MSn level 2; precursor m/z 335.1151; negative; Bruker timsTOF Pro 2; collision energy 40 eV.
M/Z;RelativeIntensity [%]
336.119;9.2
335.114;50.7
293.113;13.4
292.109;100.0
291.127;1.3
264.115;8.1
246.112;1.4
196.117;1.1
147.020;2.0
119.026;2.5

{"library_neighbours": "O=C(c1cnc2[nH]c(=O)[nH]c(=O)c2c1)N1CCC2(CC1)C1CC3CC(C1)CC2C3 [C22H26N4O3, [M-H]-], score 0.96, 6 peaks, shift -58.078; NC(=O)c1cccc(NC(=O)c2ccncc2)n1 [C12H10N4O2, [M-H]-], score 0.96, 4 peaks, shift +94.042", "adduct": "[M-H]-", "formula": "C18H16N4O3", "precursor_ion": "C18H15N4O3-", "smiles": "O=C(c1cnc2[nH]c(=O)[nH]c(=O)c2c1)N1CCCC1c1ccccc1", "name": "6-(2-phenylpyrrolidine-1-carbonyl)-1H,2H,3H,4H-pyrido[2,3-d]pyrimidine-2,4-dione"}
